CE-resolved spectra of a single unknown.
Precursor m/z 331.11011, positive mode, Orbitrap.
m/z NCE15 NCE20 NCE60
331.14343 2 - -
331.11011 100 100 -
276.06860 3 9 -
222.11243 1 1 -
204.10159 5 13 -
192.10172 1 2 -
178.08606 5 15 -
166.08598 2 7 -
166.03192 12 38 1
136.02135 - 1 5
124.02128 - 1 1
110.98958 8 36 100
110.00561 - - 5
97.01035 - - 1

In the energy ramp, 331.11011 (C17H19N2O3S+) starts as the base peak and 110.98958 (C5H3OS+) ends as it.
In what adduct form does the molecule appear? [M+H]+
Main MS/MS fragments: 204.10159 C12H14NO2+, 178.08606 C10H12NO2+, 166.03192 C8H8NOS+, 110.98958 C5H3OS+
What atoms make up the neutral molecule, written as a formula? C17H18N2O3S
Output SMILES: Cc1cc(OC2CN(C(=O)c3ccsc3)C2)cc(=O)n1C1CC1
